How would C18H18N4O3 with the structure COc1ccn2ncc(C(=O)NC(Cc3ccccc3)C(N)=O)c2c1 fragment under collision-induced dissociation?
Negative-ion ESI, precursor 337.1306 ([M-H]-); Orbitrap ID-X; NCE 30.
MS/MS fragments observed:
41.9979|16.0 <CNO->, 132.0319|27.3 <C7H4N2O->, 146.0599|13.2, 147.0553|100.0 <C8H7N2O->, 190.0609|21.5 <C9H8N3O2->
